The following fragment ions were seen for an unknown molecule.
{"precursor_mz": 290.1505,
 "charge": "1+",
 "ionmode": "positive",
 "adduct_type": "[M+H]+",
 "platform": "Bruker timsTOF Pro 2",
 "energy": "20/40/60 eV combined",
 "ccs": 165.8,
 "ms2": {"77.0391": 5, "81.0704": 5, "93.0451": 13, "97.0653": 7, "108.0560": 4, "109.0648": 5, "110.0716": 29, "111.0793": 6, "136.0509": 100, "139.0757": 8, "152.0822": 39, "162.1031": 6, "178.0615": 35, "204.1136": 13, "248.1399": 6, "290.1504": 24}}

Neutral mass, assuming [M+H]+: 290.1505 - 1.0073 = 289.1432 Da.
Within 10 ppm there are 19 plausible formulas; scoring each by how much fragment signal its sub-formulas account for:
C8H19N9OS -0.4 ppm, 98%
C15H19N3O3 +2.0 ppm, 100%
C13H24NO4P -3.7 ppm, 100%
C14H24ClNO3 -4.3 ppm, 98%
Tied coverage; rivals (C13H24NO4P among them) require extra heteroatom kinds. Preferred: C15H19N3O3, +2.0 ppm, RDBE 8.
How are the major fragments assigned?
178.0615 C8H8N3O2+, loss of C7H12O
152.0822 C7H10N3O+, loss of C8H10O2
136.0509 C6H6N3O+, loss of C9H14O2
110.0716 C5H8N3+, loss of C10H12O3
93.0451 C5H5N2+, loss of C10H15NO3
Substructures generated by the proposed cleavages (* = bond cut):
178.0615 *C(=O)Nc1ncccc1NC(C)=O
152.0822 *Nc1ncccc1NC(C)=O
110.0716 *Nc1cccnc1N*
Structure: C1CC1C1OCCC1C(=O)Nc1ncccc1NC(C)=O (C15H19N3O3).
